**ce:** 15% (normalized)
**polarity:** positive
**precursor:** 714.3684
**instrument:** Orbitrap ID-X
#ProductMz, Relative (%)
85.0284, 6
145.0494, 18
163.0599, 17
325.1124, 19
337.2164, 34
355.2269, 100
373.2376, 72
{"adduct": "[M+NH4]+", "formula": "C35H52O14", "precursor_ion": "C35H56NO14+", "class": "Lipids and lipid-like molecules > Steroids and steroid derivatives > Steroidal glycosides", "smiles": "CC12CCC(OC3OC(CO)C(O)C(O)C3OC3OC(CO)C(O)C(O)C3O)CC1=CCC1C2CCC2(C)C(C3=CC(=O)OC3)CCC12O", "name": "Xysmalorin", "main_genus": "Xysmalobium"}
